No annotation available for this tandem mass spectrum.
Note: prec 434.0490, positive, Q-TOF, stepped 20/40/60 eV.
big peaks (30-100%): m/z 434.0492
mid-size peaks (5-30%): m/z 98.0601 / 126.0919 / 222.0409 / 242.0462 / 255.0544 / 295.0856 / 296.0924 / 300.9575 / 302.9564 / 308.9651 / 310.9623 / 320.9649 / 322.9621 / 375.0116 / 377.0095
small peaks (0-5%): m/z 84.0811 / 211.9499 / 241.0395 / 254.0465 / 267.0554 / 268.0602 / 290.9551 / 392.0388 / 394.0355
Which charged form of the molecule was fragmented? [M+H]+. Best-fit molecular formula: C17H16BrF4N3O. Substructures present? amide; benzene ring; pyridine; piperidine; trifluoromethyl; aryl fluoride; aryl bromide. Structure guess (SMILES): CC(=O)NC1CCN(c2cc(C(F)(F)F)nc3c(F)cc(Br)cc23)CC1.
